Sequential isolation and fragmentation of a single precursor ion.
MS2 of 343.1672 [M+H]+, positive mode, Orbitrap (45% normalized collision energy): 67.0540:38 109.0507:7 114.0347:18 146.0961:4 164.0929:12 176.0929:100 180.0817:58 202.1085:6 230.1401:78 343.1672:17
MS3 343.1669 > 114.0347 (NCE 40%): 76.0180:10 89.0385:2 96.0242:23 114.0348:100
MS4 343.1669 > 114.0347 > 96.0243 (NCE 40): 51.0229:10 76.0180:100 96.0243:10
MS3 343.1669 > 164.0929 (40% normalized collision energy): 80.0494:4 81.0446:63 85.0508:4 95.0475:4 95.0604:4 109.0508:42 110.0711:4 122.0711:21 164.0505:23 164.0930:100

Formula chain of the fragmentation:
C17H20FN6O+ -(C12H15N5)-> C5H5FNO+ -(H2O)-> C5H3FN+
C17H20FN6O+ -(C10H10FNO)-> C7H10N5+
What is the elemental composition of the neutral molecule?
C17H19FN6O
Structural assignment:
Cc1nc2ncnn2c(N2CCC(COc3ccc(F)cn3)C2)c1C
